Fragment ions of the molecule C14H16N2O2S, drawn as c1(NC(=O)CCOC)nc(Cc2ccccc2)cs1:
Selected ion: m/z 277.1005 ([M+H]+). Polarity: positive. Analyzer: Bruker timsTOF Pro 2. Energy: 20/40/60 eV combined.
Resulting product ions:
mz: [277.101,245.075,217.043,203.064,193.061,191.064,138.997,125.017,113.017,91.055,86.006,70.995,69.045]
intensity: [0.31,0.09,0.04,0.07,0.06,1.00,0.05,0.04,0.75,0.14,0.06,0.09,0.02]
assignment: ["C14H17N2O2S+","C13H13N2OS+","C11H9N2OS+","C11H11N2S+",null,"C10H11N2S+","C5H3N2OS+","C5H5N2S+","C4H5N2S+","C7H7+","C3H4NS+",null,null]
